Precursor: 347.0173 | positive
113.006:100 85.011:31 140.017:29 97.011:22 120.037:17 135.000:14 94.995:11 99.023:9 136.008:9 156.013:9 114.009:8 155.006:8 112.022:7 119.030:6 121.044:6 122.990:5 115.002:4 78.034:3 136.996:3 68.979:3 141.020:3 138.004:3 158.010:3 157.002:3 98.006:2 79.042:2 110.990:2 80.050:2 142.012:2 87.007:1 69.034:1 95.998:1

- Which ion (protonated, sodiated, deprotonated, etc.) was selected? [M+H]+
- What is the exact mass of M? 346.0110
- Based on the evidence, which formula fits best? C14H13Cl2FN2OS
- Fragment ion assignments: 140.017 C6H6NOS+; 113.006 C5H5OS+; 85.011 C4H5S+
- Proposed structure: CC(NCc1cc(C(N)=O)cs1)c1cc(F)c(Cl)cc1Cl
- Instrument: Bruker timsTOF Pro 2
- Collision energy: 60 eV
- Collision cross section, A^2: 177.7
